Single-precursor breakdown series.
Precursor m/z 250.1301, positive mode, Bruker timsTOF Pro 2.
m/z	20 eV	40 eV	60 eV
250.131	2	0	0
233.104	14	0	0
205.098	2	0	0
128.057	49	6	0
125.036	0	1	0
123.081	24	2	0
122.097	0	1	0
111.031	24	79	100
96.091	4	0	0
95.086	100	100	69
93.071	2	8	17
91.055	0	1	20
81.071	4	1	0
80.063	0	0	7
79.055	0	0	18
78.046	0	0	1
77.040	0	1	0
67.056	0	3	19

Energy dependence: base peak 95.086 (C7H11+) at low CE -> 111.031 (C3H3N4O+) at high CE.
Question: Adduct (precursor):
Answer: [M+H]+
Question: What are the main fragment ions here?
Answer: 233.104 C11H13N4O2+; 128.057 C3H6N5O+; 123.081 C8H11O+; 111.031 C3H3N4O+; 95.086 C7H11+; 93.071 C7H9+; 91.055 C7H7+; 79.055 C6H7+
Question: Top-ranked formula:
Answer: C11H15N5O2
Question: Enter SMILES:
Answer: NC(=O)c1[nH]nnc1NC(=O)CC1=CCCCC1
